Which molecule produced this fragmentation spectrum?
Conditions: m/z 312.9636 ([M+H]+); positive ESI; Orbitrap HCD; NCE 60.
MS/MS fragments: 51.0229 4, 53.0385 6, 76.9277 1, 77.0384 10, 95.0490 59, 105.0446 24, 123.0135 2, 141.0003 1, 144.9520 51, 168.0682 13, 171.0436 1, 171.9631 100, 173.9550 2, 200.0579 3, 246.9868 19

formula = C11H9BrN2O2S
groups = aniline nitrogen, sulfonamide, benzene ring, pyridine, aryl bromide
name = N-(5-bromopyridin-2-yl)benzenesulfonamide
smiles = O=S(=O)(Nc1ccc(Br)cn1)c1ccccc1
